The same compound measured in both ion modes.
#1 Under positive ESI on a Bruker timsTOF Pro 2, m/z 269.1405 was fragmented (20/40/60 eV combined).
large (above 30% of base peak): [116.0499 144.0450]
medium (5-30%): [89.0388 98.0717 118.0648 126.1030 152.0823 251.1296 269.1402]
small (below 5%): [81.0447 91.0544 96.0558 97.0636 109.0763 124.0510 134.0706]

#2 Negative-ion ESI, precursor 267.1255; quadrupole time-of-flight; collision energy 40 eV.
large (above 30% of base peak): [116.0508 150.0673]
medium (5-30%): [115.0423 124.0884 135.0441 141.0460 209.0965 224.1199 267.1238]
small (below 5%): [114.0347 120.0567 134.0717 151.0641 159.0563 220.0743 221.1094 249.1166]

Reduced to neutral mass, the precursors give 268.1332 from 269.1405 as [M+H]+; 268.1328 from 267.1255 as [M-H]-.
- Predicted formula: C15H16N4O
- Major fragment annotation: from the [M-H]- precursor, 150.0673 C7H8N3O-, 141.0460 C9H5N2-, 135.0441 C6H5N3O-, 124.0884 C6H10N3-, 116.0508 C8H6N-
- Enter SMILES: CCc1[nH]nc(NC(=O)c2cccc3cc[nH]c23)c1C
- Name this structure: N-(5-ethyl-4-methyl-1H-pyrazol-3-yl)-1H-indole-7-carboxamide
